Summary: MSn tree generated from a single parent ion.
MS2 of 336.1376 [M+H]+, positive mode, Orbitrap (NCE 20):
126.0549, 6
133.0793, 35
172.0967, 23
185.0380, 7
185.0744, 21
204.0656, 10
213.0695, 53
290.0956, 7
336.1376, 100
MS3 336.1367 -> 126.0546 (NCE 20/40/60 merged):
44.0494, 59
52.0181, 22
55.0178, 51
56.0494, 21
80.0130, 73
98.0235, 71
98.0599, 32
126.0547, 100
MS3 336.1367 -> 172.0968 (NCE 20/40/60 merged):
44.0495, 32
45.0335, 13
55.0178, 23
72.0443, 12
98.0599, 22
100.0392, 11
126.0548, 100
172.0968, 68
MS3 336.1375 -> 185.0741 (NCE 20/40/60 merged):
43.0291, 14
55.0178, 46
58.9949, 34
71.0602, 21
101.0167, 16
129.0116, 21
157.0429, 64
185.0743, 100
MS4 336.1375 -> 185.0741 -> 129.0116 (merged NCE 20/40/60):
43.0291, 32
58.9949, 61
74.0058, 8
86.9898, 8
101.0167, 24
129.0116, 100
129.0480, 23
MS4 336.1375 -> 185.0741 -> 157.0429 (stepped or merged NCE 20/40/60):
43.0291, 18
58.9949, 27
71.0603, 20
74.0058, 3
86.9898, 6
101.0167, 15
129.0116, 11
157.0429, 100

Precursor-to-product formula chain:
C16H22N3O3S+ -(C10H14N2OS)-> C6H8NO2+
C16H22N3O3S+ -(C8H9NO2)-> C8H13N2OS+ -(C4H8)-> C4H5N2OS+
C16H22N3O3S+ -(C8H9NO2)-> C8H13N2OS+ -(C2H4)-> C6H9N2OS+
Determine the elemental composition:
C16H21N3O3S
Proposed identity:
3-ethyl-2-(ethylimino)-N-(2-methoxyphenyl)-4-oxo-1,3-thiazinane-6-carboxamide
What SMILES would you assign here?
CCN=C1SC(C(=O)Nc2ccccc2OC)CC(=O)N1CC
